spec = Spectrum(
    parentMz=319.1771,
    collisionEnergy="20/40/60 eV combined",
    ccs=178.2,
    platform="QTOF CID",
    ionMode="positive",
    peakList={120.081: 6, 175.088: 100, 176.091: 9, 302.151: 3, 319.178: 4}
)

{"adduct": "[M+H]+", "candidate_formulas": "C16H22N4O3 (+2.0 ppm), C16H30O2S2 (+3.5 ppm), C15H26O7 (+6.2 ppm), C16H22F4N2 (-6.6 ppm), C11H20F2N8O (-9.4 ppm); 23 CHNOPSFCl formulas within 10 ppm", "formula": "C16H22N4O3", "fragments": "175.088 C10H11N2O+", "name": "(2S,4S)-4-methoxy-1-[6-(pyrrolidin-1-yl)pyridine-3-carbonyl]pyrrolidine-2-carboxamide", "smiles": "COC1CC(C(N)=O)N(C(=O)c2ccc(N3CCCC3)nc2)C1"}
